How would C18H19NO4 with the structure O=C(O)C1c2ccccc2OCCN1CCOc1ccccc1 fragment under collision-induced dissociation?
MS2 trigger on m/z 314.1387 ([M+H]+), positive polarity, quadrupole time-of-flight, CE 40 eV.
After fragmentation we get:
91.055 18
118.042 32
119.050 36
121.066 39
147.069 61
164.108 56
174.092 26
268.135 100
